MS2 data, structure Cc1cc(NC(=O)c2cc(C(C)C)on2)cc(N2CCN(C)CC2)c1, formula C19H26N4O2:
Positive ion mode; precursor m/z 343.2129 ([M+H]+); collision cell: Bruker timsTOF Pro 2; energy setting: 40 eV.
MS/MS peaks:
135.093/100 C8H11N2+, 138.055/120 C7H8NO2+, 147.092/85 C9H11N2+, 148.100/137 C9H12N2+, 160.064/98 C9H8N2O+, 175.087/989 C10H11N2O+, 190.135/93 C11H16N3+, 201.066/91 C11H9N2O2+, 201.089/101, 201.103/98 C12H13N2O+, 205.158/182, 215.108/166, 216.113/170 C12H14N3O+, 228.077/137 C12H10N3O2+, 230.129/142 C13H16N3O+, 232.145/1000 C13H18N3O+, 268.144/78 C16H18N3O+, 286.156/281 C16H20N3O2+, 326.175/91 C18H22N4O2+, 343.213/260 C19H27N4O2+
Collision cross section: 192.7
